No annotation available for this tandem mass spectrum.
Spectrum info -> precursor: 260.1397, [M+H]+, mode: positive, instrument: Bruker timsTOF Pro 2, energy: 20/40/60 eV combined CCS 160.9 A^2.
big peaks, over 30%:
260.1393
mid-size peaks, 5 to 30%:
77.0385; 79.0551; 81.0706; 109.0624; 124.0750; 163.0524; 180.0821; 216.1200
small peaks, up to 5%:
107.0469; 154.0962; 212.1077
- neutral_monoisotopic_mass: 259.1321
- Composition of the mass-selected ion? C14H18N3O2+
- Annotated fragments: 81.0706 C6H9+, 79.0551 C6H7+, 77.0385 C6H5+
- Which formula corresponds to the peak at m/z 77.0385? C6H5+
- What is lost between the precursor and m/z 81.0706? C8H9N3O2
- So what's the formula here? C14H17N3O2
- Rings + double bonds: 8
- What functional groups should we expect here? primary amine, furan
- Translate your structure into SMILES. Cc1cc(-c2noc(C3CC(N)C4CC34)n2)c(C)o1
